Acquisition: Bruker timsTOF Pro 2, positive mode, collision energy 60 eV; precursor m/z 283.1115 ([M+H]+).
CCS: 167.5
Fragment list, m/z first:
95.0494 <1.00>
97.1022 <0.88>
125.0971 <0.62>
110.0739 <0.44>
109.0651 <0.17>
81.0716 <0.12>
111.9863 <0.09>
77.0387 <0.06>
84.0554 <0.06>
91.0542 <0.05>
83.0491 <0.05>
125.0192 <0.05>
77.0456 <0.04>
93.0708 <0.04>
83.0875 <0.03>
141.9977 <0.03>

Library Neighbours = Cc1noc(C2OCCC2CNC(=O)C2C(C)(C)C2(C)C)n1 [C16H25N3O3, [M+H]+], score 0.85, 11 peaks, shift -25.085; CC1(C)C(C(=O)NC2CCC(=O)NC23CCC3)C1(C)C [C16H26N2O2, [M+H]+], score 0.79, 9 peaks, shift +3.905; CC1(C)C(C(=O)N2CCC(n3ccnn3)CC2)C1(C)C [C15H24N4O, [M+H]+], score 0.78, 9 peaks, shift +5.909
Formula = C13H18N2O3S
Groups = carboxylic acid; amide; thiazole
Smiles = C(=O)(O)c1csc(CNC(=O)C2C(C)(C)C2(C)C)n1
Name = 2-{[(2,2,3,3-tetramethylcyclopropyl)formamido]methyl}-1,3-thiazole-4-carboxylic acid
